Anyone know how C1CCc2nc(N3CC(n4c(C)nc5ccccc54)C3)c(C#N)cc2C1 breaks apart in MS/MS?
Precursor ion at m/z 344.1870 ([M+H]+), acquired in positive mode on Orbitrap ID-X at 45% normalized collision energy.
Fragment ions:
idx	Peak m/z	rel_int	label
1	344.186	21	C21H22N5+
2	212.118	1000	C13H14N3+
3	184.087	462	C11H10N3+
4	175.086	702
5	159.091	103	C10H11N2+
6	157.076	244	C10H9N2+
7	130.065	36	C9H8N+
